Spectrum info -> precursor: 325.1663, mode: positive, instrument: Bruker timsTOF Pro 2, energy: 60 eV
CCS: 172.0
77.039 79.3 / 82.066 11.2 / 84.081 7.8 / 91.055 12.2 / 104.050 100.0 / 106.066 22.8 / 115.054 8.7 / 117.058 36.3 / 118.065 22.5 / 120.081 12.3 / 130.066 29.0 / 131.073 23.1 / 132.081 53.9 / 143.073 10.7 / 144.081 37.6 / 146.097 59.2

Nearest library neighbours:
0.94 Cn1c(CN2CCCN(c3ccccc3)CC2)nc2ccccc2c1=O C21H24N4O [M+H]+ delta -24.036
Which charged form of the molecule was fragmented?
[M+H]+
Elemental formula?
C18H20N4O2
Best-matching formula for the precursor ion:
C18H21N4O2+
Major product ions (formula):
146.097 C10H12N+, 144.081 C10H10N+, 132.081 C9H10N+, 104.050 C7H6N+, 77.039 C6H5+
Precursor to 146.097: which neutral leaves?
C8H9N3O2
Ring/double-bond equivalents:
11
Annotated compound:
1-{[3-(furan-3-yl)-1,2,4-oxadiazol-5-yl]methyl}-4-phenyl-1,4-diazepane
Tentative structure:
c1ccc(N2CCCN(Cc3nc(-c4ccoc4)no3)CC2)cc1
